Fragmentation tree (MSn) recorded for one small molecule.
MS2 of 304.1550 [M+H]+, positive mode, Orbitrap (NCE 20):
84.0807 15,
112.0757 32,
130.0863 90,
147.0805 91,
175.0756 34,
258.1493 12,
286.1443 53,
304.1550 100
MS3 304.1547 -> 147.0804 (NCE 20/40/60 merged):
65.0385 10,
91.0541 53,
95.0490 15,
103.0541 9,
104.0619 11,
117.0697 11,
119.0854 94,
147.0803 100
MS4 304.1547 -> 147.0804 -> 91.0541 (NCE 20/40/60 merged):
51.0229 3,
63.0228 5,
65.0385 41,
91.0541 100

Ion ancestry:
C17H22NO4+ -(C7H11NO3)-> C10H11O+ -(C3H4O)-> C7H7+
State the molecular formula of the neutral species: C17H21NO4. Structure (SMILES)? Cc1cc2c(cc1C)OC(C(=O)N1CCCC(C(=O)O)C1)C2.
